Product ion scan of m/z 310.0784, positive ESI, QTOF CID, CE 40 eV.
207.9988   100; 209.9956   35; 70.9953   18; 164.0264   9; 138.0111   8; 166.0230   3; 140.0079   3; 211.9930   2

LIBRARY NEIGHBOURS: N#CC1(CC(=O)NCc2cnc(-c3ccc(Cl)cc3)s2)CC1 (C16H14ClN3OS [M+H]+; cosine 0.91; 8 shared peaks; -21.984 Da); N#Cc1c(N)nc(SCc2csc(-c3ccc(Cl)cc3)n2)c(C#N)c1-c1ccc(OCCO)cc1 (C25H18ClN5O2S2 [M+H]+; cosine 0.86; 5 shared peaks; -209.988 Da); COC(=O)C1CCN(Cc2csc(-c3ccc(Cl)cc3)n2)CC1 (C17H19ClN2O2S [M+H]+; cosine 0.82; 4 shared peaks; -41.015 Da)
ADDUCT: [M+H]+
NEUTRAL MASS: 309.0703
FORMULA: C14H16ClN3OS
SMILES: N(Cc1cnc(-c2ccc(Cl)cc2)s1)C(=O)CN(C)C
